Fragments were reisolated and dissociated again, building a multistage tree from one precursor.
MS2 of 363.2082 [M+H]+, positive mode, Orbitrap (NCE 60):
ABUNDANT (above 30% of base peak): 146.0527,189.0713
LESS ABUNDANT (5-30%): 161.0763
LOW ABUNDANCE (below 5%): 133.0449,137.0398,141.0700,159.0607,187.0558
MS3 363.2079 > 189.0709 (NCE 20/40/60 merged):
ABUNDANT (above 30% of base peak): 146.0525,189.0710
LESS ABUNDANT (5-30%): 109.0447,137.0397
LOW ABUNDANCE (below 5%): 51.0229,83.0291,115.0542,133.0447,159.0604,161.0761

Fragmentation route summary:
C20H28FN2O3+ -(C8H18N2O2)-> C12H10FO+
{"formula": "C20H27FN2O3", "smiles": "Cc1cc(F)ccc1-c1ccc(CNCC(C)(O)CN2CCOCC2)o1"}
